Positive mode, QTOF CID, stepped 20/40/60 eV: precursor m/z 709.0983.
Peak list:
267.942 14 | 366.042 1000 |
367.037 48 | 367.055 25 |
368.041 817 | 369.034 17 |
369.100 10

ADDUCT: [2M+Na]+
FORMULA: C13H18BrN3O3
PRECURSOR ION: C26H36Br2N6NaO6+
FRAGMENTS: 366.042 C13H18BrN3NaO3+
